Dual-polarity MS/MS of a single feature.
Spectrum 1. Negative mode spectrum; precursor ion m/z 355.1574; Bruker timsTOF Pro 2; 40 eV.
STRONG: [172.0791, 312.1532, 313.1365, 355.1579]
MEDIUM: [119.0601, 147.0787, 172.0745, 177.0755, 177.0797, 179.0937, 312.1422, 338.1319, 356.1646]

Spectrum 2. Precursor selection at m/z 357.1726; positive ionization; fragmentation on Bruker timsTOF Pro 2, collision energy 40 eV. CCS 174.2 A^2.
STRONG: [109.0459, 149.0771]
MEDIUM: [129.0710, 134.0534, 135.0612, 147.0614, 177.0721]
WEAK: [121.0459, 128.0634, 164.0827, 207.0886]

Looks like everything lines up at 356.1647 from 355.1574 as [M-H]-, 356.1653 from 357.1726 as [M+H]+ neutral.
FORMULA	C19H21FN4O2
FRAGMENTS	from the [M+H]+ precursor, 177.0721 C11H10FO+; 149.0771 C10H10F+; 147.0614 C10H8F+; 134.0534 C9H7F+; 109.0459 C7H6F+
SMILES	Nc1nc(O)cc(C2CCN(C(=O)C3(Cc4ccccc4F)CC3)C2)n1
